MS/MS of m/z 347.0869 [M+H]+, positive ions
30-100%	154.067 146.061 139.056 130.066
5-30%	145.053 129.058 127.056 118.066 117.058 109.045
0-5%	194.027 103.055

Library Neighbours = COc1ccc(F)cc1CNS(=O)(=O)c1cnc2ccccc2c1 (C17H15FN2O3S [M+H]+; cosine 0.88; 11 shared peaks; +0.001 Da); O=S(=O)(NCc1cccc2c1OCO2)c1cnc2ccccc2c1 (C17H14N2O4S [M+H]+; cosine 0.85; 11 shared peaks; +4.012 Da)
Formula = C17H15FN2O3S
Fragments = 194.027 C9H8NO2S+; 154.067 C8H9FNO+; 139.056 C8H8FO+; 127.056 C7H8FO+; 109.045 C7H6F+
Diagnostic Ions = 109.045 = fluorobenzyl
Smiles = COc1cc(F)cc(CNS(=O)(=O)c2cnc3ccccc3c2)c1
Instrument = Bruker timsTOF Pro 2
Collision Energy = 40 eV
Ccs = 170.0
